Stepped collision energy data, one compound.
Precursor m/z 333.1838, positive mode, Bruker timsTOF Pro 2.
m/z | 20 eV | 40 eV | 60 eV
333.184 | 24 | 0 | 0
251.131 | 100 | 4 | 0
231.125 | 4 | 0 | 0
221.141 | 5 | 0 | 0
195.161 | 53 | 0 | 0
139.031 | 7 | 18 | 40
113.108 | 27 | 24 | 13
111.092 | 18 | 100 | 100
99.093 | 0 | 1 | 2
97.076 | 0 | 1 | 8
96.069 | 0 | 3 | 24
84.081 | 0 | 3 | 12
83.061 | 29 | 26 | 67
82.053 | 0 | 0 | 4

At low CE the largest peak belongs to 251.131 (C12H16FN4O+); by high CE, 111.092 (C6H11N2+) is largest.
Ionized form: [M+H]+. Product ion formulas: 251.131 C12H16FN4O+; 195.161 C10H19N4+; 139.031 C6H4FN2O+; 113.108 C6H13N2+; 111.092 C6H11N2+; 84.081 C5H10N+; 83.061 C4H7N2+. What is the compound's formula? C16H21FN6O. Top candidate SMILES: CCN1CCN(C(=O)Nc2ccncc2F)CC1c1nccn1C. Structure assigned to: 4-ethyl-N-(3-fluoropyridin-4-yl)-3-(1-methyl-1H-imidazol-2-yl)piperazine-1-carboxamide.
